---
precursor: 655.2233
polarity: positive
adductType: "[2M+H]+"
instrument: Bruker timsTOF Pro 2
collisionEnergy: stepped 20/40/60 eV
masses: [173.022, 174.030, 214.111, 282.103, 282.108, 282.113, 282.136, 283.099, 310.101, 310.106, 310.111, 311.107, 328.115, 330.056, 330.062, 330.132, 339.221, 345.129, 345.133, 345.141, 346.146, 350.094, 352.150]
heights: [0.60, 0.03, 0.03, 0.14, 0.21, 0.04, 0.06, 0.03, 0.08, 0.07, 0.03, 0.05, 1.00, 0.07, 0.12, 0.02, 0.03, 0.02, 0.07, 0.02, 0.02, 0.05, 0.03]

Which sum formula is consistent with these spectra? C16H16F3NO3. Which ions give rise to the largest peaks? 328.115 C16H17F3NO3+.
